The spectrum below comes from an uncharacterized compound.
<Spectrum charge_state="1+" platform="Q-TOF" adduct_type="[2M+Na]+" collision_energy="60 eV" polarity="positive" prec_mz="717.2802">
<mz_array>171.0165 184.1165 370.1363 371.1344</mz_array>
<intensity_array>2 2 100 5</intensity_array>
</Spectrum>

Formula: C15H20F3N3O3
Groups: amide; piperidine; trifluoromethyl
Smiles: CCCc1nc(C(=O)NC2CCC(C(F)(F)F)N(C(C)=O)C2)co1
